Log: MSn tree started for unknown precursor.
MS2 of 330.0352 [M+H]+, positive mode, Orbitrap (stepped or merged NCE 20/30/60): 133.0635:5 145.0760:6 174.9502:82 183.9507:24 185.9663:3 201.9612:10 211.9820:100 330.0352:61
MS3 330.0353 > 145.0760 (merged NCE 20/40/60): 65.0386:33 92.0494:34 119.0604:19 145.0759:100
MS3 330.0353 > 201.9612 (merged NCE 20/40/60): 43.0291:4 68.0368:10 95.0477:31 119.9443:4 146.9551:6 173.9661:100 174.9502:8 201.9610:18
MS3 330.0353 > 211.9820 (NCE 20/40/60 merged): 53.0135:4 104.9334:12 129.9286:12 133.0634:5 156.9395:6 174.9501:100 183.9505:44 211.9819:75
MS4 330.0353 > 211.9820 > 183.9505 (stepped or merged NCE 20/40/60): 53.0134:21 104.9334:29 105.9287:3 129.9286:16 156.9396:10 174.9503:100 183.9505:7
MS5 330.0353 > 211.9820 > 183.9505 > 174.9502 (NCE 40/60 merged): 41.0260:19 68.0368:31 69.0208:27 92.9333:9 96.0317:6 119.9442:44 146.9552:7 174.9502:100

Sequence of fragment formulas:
C14H13BrN5+ -(C5H4BrN3)-> C9H9N2+
C14H13BrN5+ -(C7H6N2)-> C7H7BrN3+ -(C2H4)-> C5H3BrN3+
1. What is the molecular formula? C14H12BrN5
2. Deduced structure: Brc1cnc(N2CC(n3cnc4ccccc43)C2)nc1
